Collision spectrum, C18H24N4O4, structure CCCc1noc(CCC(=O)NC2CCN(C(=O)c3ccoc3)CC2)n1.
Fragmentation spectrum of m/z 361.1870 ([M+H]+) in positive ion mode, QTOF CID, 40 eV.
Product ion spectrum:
strong (>30%): 95.013 [C5H3O2+]
medium (5-30%): 178.087 [C10H12NO2+] 85.076 [C4H9N2+]
weak (<5%): 125.035 [C5H5N2O2+] 124.040 [C6H6NO2+] 84.081 [C5H10N+] 139.087 [C7H11N2O+]
Collision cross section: 179.4
